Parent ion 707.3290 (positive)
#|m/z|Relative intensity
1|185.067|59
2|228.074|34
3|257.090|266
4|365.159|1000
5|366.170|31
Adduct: [2M+Na]+
Formula: C18H22N4O3
Groups: amide, pyridine
Name: 3-({4H,5H,6H,7H,8H-cyclohepta[d][1,2]oxazol-3-yl}formamido)-N-(6-methylpyridin-2-yl)propanamide
Smiles: Cc1cccc(NC(=O)CCNC(=O)c2noc3c2CCCCC3)n1
Instrument: Bruker timsTOF Pro 2
Collision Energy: 60 eV
Ccs: 255.3
